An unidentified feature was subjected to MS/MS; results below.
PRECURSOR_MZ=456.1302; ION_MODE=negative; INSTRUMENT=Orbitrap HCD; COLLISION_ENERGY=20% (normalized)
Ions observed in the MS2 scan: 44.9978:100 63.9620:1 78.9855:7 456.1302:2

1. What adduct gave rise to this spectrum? [M+HCOO]-
2. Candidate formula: C17H24F3NO5S
3. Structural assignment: CN(C1c2cc(OCCCC(F)(F)F)ccc2OC(C)(C)C1O)S(C)(=O)=O
